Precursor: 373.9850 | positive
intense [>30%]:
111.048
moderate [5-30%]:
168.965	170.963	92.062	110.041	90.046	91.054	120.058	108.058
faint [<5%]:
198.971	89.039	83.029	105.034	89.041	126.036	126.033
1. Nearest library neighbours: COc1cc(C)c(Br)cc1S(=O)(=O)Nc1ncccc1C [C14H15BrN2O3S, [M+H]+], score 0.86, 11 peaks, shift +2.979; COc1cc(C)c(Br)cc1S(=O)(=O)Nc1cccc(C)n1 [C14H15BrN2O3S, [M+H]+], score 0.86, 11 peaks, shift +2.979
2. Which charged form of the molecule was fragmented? [M+H]+
3. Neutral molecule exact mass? 372.9784
4. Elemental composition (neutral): C14H13BrFNO3S
5. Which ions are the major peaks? 168.965 C7H6Br+, 110.041 C6H5FN+, 92.062 C7H8+, 91.054 C7H7+, 90.046 C7H6+
6. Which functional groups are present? methoxy; aniline nitrogen; sulfonamide; benzene ring; aryl fluoride; aryl bromide
7. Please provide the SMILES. COc1cc(C)c(Br)cc1S(=O)(=O)Nc1ccc(F)cc1
8. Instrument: Bruker timsTOF Pro 2
9. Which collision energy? 40 eV
10. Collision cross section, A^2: 169.3
